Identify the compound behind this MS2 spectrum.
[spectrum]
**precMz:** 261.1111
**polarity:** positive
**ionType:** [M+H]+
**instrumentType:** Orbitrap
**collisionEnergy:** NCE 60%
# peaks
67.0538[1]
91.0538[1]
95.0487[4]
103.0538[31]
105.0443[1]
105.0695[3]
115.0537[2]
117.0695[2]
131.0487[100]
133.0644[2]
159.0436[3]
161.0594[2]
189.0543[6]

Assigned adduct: [M+H]+. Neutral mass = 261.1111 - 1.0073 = 260.1038 Da.
Got 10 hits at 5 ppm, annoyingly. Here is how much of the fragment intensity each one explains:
C9H17N4O3P 0.0 ppm, 35%
C8H13FN6O3 +1.9 ppm, 100%
C13H18F2OS -3.1 ppm, 31%
C15H16O4 -4.0 ppm, 99%
C6H18FN4O4P -4.4 ppm, 96%
Rather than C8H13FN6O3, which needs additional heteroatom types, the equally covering C15H16O4 is selected (-4.0 ppm, RDBE 8).
Formulas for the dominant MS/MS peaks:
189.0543 C11H9O3+, loss of C4H8O
131.0487 C9H7O+, loss of C6H10O3
103.0538 C8H7+, loss of C7H10O4
Proposed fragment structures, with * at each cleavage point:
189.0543 *Cc1c(OC)ccc2ccc(=O)oc12
To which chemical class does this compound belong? Phenylpropanoids and polyketides > Coumarins and derivatives
The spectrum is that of Isomeranzin, C15H16O4, SMILES COc1ccc2ccc(=O)oc2c1CC(=O)C(C)C.
